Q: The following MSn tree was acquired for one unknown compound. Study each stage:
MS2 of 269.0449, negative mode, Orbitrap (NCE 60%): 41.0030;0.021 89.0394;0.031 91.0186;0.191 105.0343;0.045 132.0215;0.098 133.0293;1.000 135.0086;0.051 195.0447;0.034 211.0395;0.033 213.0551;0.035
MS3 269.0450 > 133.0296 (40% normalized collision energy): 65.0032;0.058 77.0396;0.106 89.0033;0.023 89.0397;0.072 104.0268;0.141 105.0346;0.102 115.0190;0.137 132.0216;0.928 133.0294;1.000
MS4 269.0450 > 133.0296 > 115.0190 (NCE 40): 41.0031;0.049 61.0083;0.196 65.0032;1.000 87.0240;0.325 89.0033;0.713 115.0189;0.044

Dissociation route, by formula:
C15H9O5- -(C7H4O3)-> C8H5O2- -(H2O)-> C8H3O-
adduct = [M-H]-
formula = C15H10O5
class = Flavones
np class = Shikimates and Phenylpropanoids / Flavonoids / Flavones
smiles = O=c1cc(-c2ccc(O)c(O)c2)oc2cc(O)ccc12
name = 7,3',4'-Trihydroxyflavone
main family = Fabaceae
